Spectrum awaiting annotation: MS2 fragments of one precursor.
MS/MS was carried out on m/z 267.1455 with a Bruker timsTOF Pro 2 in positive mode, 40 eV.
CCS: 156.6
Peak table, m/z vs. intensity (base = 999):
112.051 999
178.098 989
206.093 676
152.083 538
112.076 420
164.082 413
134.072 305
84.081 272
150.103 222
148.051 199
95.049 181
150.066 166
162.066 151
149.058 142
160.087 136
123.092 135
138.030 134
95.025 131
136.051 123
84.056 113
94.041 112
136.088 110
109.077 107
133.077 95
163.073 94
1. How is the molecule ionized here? [M+H]+
2. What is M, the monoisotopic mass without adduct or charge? 266.1379
3. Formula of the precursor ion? C12H19N4O3+
4. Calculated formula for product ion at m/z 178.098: C9H12N3O+
5. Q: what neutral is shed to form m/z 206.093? C2H7NO
6. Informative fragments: 84.081 = tetrahydropyridinium (piperidine type)
7. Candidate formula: C12H18N4O3
8. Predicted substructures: lactam, alcohol
9. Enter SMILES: CC1NC(=O)CCC1Nc1cncc(OCCO)n1
